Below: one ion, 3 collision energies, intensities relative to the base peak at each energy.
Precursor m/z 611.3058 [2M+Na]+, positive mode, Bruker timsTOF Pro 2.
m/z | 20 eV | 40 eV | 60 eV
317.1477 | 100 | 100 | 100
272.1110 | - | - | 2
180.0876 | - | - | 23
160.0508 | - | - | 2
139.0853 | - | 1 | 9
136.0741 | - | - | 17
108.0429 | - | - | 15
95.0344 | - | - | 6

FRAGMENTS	317.1477 C15H22N2NaO4+, 136.0741 C6H11NNaO+, 108.0429 C4H7NNaO+
FORMULA	C15H22N2O4
SMILES	CCOc1ccccc1OCC(=O)NCC(C)(C)C(N)=O
